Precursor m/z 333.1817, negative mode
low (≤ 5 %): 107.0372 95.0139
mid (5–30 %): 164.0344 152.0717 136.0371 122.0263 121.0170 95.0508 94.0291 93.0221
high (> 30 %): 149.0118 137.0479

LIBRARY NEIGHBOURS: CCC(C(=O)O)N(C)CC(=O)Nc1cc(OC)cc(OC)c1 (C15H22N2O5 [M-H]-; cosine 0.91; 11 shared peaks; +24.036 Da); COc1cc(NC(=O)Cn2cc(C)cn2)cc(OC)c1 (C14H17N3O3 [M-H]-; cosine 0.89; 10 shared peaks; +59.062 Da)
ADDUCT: [M-H]-
CANDIDATE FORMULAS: C16H28F2N2OS (-0.2 ppm), C18H26N2O4 (-0.8 ppm), C9H25F3N8S (+4.4 ppm), C19H22N6 (-4.8 ppm); 28 CHNOPSFCl formulas within 10 ppm
FORMULA: C18H26N2O4
FRAGMENTS: 164.0344 C8H6NO3-, 137.0479 C7H7NO2-, 121.0170 C6H3NO2-
SMILES: COc1cc(NC(=O)CN2CCOC3CCCCC32)cc(OC)c1
INSTRUMENT: Bruker timsTOF Pro 2
COLLISION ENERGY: 60 eV
CCS: 187.1
